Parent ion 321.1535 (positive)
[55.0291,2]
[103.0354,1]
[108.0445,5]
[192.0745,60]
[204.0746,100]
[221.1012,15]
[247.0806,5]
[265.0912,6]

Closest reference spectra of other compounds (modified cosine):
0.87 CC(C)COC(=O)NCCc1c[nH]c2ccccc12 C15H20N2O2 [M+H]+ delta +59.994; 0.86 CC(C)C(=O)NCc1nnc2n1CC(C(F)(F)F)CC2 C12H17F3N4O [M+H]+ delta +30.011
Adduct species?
[M+H]+
Chemical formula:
C13H19F3N4O2
Precursor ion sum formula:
C13H20F3N4O2+
Major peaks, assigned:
221.1012 C8H12F3N4+; 204.0746 C8H9F3N3+; 192.0745 C7H9F3N3+
Structure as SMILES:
CC(C)(C)OC(=O)NCc1nnc2n1CC(C(F)(F)F)CC2
Instrument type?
Orbitrap ID-X
Collision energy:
NCE 60%
